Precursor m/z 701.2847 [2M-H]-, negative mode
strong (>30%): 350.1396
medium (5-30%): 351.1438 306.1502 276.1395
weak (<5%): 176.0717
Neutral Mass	351.1471
Formula	C21H21NO4
Fragments	350.1396 C21H20NO4-; 306.1502 C20H20NO2-; 276.1395 C19H18NO-; 176.0717 C10H10NO2-
Smiles	O=C(O)CC1CN(C(=O)C2COCC2c2ccccc2)c2ccccc21
Instrument	Bruker timsTOF Pro 2
Collision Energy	40 eV
Ccs	254.1
